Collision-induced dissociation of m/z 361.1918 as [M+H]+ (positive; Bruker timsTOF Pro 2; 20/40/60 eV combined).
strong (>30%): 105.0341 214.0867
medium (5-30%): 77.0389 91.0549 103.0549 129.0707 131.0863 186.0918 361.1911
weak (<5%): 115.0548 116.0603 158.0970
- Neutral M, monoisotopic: 360.1838
- Deduce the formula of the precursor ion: C23H25N2O2+
- Fragmentation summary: 214.0867 C13H12NO2+, 186.0918 C12H12NO+, 105.0341 C7H5O+
- Annotation, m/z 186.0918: C12H12NO+
- Which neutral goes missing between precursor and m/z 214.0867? C10H13N
- Any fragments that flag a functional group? 77.0389 = phenyl
- Formula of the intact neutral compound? C23H24N2O2
- How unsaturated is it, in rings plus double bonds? 13
- Which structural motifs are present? amide, benzene ring
- Report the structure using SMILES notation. O=C(CCCc1ncc(-c2ccccc2)o1)NCC1(c2ccccc2)CC1
- Compound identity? 4-(5-phenyl-1,3-oxazol-2-yl)-N-[(1-phenylcyclopropyl)methyl]butanamide
